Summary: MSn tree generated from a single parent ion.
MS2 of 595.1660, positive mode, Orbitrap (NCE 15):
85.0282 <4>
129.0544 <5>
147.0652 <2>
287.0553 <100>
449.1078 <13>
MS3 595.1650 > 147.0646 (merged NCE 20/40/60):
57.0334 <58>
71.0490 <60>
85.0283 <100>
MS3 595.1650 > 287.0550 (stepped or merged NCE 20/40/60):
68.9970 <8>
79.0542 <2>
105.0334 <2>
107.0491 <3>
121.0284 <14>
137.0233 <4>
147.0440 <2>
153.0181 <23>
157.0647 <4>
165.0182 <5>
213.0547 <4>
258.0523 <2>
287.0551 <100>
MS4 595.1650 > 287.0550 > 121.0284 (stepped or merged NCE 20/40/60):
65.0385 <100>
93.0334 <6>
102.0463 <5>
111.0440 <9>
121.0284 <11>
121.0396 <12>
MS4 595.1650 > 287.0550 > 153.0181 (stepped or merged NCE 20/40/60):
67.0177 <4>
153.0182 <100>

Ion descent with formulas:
C27H31O15+ -(C21H20O11)-> C6H11O4+
C27H31O15+ -(C12H20O9)-> C15H11O6+ -(C8H6O4)-> C7H5O2+
C27H31O15+ -(C12H20O9)-> C15H11O6+ -(C8H6O2)-> C7H5O4+
Adduct: [M+H]+
Formula: C27H30O15
Smiles: CC1OC(OCC2OC(Oc3c(-c4ccc(O)cc4)oc4cc(O)cc(O)c4c3=O)C(O)C(O)C2O)C(O)C(O)C1O
